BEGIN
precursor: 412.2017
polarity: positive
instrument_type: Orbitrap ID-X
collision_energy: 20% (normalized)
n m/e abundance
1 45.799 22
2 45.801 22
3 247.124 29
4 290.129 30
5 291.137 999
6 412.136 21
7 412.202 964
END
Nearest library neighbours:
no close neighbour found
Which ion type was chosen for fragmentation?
[M+H]+
Candidate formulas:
C26H25N3O2 (-0.6 ppm), C17H27FN7O2P (-0.9 ppm), C16H31FN3O6P (+2.4 ppm); 44 CHNOPSFCl formulas within 5 ppm
Which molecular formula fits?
C26H25N3O2
Class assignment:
Quinolines and derivatives / Aminoquinolines and derivatives
Please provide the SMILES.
CCc1ccc(OCc2ccccc2C(=O)Nc2ccc3nc(C)cc(N)c3c2)cc1
